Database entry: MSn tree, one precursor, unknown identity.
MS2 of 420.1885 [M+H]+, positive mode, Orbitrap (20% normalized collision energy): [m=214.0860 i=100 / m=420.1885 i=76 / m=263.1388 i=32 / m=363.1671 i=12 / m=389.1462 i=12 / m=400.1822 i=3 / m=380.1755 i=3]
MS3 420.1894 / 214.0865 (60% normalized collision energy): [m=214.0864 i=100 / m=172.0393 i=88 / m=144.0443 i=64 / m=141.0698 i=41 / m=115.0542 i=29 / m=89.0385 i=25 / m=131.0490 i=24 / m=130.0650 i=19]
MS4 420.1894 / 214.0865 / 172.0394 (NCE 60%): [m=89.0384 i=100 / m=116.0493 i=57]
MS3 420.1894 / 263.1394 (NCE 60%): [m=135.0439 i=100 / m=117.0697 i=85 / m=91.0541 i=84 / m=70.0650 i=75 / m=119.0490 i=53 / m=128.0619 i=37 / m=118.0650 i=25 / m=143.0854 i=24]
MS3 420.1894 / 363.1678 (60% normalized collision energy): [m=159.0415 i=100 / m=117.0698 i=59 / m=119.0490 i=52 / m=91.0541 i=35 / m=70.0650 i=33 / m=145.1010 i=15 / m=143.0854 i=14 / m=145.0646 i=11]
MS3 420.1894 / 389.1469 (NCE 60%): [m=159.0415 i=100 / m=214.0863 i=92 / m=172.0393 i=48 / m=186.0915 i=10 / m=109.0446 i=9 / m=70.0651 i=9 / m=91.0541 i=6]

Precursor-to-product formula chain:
C22H25F3N3O2+, minus C9H13F3N2 gives C13H12NO2+, minus C3H6 gives C10H6NO2+
C22H25F3N3O2+, minus C2H3NO gives C20H22F3N2O+
C22H25F3N3O2+, minus CH5N gives C21H20F3N2O2+
formula: C22H24F3N3O2
smiles: CNC(=O)N1CCCC(c2cccc(C(=O)NCc3ccc(C(F)(F)F)cc3)c2)C1
name: N-METHYL-3-[3-({[4-(TRIFLUOROMETHYL)PHENYL]METHYL}CARBAMOYL)PHENYL]PIPERIDINE-1-CARBOXAMIDE
